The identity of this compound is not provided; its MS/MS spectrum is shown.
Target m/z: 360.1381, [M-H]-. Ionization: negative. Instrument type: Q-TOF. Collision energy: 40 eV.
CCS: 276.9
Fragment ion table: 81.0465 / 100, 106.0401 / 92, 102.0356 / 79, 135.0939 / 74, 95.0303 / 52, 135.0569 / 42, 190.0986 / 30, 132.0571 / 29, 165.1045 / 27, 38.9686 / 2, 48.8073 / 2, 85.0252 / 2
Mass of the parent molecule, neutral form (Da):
361.1438
What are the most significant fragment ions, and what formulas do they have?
190.0986 C10H12N3O-, 135.0569 C7H7N2O-, 132.0571 C7H6N3-, 106.0401 C5H4N3-, 95.0303 C6H4F-
How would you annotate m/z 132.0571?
C7H6N3-
To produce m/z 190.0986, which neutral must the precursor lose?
C8H7FO3
Which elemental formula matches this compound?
C18H20FN3O4
Proposed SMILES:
Cc1c(C(=O)NC(C(=O)O)c2ccccc2F)cnn1C1CCOCC1
What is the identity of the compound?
2-(2-fluorophenyl)-2-{[5-methyl-1-(oxan-4-yl)-1H-pyrazol-4-yl]formamido}acetic acid
